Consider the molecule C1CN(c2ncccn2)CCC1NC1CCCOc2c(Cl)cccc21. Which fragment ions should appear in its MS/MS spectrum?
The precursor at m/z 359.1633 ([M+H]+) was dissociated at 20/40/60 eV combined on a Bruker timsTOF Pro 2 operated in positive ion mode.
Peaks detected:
major: m/z 146.0733; 181.0425
moderate: m/z 108.0560; 117.0706; 125.0157; 131.0498; 134.0716; 141.0106; 145.0656; 162.1034; 179.1298; 359.1639
minor: m/z 115.0548; 127.0548; 153.0475
CCS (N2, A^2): 183.4
